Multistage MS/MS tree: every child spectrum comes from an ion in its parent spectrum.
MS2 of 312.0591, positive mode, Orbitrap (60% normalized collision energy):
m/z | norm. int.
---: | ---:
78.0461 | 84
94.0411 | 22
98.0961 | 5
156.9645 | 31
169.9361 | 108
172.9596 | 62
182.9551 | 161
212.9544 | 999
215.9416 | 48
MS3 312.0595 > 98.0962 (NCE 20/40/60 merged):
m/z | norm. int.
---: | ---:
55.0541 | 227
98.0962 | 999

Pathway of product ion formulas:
C14H19BrNO2+ -(C8H7BrO2)-> C6H12N+
By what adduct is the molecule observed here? [M+H]+
Candidate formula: C14H18BrNO2
Proposed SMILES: COc1ccc(Br)cc1C(=O)N1CCCCCC1
Which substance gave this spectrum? azepan-1-yl(5-bromo-2-methoxyphenyl)methanone
